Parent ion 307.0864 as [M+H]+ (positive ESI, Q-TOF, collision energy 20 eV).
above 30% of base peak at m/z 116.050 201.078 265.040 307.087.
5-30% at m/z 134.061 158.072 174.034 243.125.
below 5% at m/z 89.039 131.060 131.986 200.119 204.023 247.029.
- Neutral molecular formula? C13H14N4O3S
- Which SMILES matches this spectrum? CCCn1c(O)nnc1S(=O)(=O)Cc1ccccc1C#N
- Compound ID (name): 2-{[(5-hydroxy-4-propyl-4H-1,2,4-triazol-3-yl)sulfonyl]methyl}benzonitrile
